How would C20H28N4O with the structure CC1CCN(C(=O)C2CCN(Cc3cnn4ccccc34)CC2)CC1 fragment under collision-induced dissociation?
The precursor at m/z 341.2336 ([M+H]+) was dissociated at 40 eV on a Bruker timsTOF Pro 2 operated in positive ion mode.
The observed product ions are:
Major (>30%): 131.0610
Moderate (5-30%): 104.0502	145.0769	214.1344
Minor (<5%): 137.1082	171.0925	187.1237	256.1820
